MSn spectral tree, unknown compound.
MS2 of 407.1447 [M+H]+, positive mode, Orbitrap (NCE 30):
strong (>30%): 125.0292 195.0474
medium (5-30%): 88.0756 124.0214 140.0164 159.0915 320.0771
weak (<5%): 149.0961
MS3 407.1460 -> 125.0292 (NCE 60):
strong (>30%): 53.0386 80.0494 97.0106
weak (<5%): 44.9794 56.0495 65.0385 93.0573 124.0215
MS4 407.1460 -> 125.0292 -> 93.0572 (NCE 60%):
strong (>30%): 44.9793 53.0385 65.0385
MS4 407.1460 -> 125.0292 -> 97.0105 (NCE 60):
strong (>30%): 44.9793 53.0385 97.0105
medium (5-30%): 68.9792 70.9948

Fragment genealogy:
C20H27N2O3S2+ -(C14H20NO3S)-> C6H7NS+ -(S)-> C6H7N+
C20H27N2O3S2+ -(C14H20NO3S)-> C6H7NS+ -(CH2N)-> C5H5S+
{"formula": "C20H26N2O3S2", "smiles": "c1(C(CNS(=O)(=O)c2ccc3c(c2)CCCC3)N2CCOCC2)cccs1"}
